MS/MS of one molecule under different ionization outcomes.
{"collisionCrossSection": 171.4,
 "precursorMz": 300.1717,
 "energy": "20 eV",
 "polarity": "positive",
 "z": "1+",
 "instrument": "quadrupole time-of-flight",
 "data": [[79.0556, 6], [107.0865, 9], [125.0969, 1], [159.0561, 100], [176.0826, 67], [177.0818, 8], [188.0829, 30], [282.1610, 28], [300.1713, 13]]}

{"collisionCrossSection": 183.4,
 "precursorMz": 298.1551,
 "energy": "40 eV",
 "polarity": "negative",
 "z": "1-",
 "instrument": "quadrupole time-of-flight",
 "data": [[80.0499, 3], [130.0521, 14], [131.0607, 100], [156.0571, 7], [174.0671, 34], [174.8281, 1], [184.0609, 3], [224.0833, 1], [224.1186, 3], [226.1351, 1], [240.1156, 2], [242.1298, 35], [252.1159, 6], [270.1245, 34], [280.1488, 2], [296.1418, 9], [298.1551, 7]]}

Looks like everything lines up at 299.1644 from 300.1717 as [M+H]+, 299.1624 from 298.1551 as [M-H]- neutral.
Formula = C17H21N3O2
Fragments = from the [M-H]- precursor, 270.1245 C15H16N3O2-; 242.1298 C14H16N3O-; 174.0671 C9H8N3O-; 131.0607 C8H7N2-; 130.0521 C8H6N2-
Name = 1-(5-methyl-2H-indazole-7-carbonyl)-1-azaspiro[4.4]nonan-4-ol
Smiles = Cc1cc(C(=O)N2CCC(O)C23CCCC3)c2n[nH]cc2c1
